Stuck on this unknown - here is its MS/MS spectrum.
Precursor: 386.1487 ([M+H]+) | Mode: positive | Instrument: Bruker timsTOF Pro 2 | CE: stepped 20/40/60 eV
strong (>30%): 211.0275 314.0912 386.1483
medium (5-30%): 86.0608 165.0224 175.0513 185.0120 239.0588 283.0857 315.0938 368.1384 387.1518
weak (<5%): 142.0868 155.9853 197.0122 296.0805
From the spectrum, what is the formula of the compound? C17H24ClN3O5. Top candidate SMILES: CN(C)C(=O)COCC1CN(c2ncc(C(=O)O)cc2Cl)CC(C)(C)O1. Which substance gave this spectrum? 5-chloro-6-(6-{[(dimethylcarbamoyl)methoxy]methyl}-2,2-dimethylmorpholin-4-yl)pyridine-3-carboxylic acid.
